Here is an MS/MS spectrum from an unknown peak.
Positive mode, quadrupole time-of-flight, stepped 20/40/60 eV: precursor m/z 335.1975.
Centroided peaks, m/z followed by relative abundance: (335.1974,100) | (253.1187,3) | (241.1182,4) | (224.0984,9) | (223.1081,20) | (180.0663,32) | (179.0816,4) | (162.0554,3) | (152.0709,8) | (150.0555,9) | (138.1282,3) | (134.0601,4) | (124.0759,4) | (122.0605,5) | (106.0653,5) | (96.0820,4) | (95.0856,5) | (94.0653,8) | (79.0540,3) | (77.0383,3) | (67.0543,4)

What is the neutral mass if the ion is [M+H]+? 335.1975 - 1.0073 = 334.1902 Da.
Got 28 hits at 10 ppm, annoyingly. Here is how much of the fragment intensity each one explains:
C11H26N8O2S +0.8 ppm, 60%
C18H26N2O4 +2.9 ppm, 83%
C16H28F2N2OS +3.5 ppm, 73%
C13H27ClN6O2 +5.5 ppm, 59%
C9H25F3N8S +8.2 ppm, 44%
Under C18H26N2O4, m/z 150.0555 reads as C8H8NO2+; under C16H28F2N2OS it has no valid formula.
In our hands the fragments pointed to C18H26N2O4: +2.9 ppm, RDBE 7.
MS2 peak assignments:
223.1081 C11H15N2O3+, loss of C7H12O
180.0663 C9H10NO3+, loss of C9H17NO
152.0709 C8H10NO2+, loss of C10H17NO2
150.0555 C8H8NO2+, loss of C10H19NO2
94.0653 C6H8N+, loss of C12H19NO4
Fragment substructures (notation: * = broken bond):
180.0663 *C(=O)c1coc(C2CCOCC2)n1
152.0709 *c1coc(C2CCOCC2)n1
150.0555 *c1coc(C2CCOCC2)n1
With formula C18H26N2O4, the structure that explains the spectrum is C(=O)(c1coc(C2CCOCC2)n1)N1CCOCC(C2CCC2)C1.
